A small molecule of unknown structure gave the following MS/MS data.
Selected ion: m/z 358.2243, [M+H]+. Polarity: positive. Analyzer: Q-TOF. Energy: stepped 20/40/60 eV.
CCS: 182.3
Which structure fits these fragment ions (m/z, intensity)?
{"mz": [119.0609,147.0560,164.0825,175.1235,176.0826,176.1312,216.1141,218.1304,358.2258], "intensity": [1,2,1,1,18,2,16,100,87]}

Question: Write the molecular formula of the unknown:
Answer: C19H27N5O2
Question: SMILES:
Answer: Cc1cc(CNC(=O)N2CCC3(CNC(=O)C3)C2)cc(N2CCCC2)n1
